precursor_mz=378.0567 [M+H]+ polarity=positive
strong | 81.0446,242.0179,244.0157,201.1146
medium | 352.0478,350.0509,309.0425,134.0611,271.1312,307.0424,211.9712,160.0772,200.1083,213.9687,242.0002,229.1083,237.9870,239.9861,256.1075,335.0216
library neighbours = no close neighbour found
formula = C15H16BrN5O2
fragments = 242.0179 C10H13BrNO+; 211.9712 C8H7BrNO+; 160.0772 C10H10NO+
smiles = n1cn(C2(C(=O)N3CC(C)Oc4cc(C)c(Br)cc43)CC2)nn1
instrument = Bruker timsTOF Pro 2
collision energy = stepped 20/40/60 eV
ccs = 176.1
